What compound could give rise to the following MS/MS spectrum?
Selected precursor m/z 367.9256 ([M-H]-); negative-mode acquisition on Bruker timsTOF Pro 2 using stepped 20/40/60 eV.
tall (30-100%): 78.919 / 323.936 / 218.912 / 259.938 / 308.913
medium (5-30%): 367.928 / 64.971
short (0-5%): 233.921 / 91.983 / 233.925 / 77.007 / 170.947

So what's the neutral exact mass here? 368.9340. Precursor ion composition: C10H11BrNO5S2-. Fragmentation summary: 323.936 C9H11BrNO3S2-; 308.913 C8H8BrNO3S2-; 259.938 C8H7BrNO2S-; 218.912 C6H4BrO2S-; 78.919 Br-. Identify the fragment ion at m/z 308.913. C8H8BrNO3S2-. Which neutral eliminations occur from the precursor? CO2 (carbon dioxide) to 323.936. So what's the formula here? C10H12BrNO5S2. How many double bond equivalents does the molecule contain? 5. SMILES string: CS(=O)CCNS(=O)(=O)c1cc(Br)cc(C(=O)O)c1.
